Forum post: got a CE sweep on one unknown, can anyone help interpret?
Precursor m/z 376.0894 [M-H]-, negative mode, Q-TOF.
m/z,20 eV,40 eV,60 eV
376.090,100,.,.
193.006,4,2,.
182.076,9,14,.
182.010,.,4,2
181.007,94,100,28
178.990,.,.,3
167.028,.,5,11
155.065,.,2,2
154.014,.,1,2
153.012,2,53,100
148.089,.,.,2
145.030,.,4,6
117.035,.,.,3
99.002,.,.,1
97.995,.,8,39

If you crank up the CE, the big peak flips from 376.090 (C18H19ClN3O2S-) to 153.012 (C6H5N2OS-).
Q: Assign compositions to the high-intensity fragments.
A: 182.076 C8H12N3S-, 181.007 C9H6ClO2-, 167.028 C9H8ClO-, 153.012 C6H5N2OS-, 97.995 C3H2N2S-
Q: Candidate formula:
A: C18H20ClN3O2S
Q: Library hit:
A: 6-chloro-N-[5-(piperidin-4-yl)-1,3-thiazol-2-yl]-3,4-dihydro-2H-1-benzopyran-3-carboxamide
Q: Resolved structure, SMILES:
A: O=C(Nc1ncc(C2CCNCC2)s1)C1COc2ccc(Cl)cc2C1
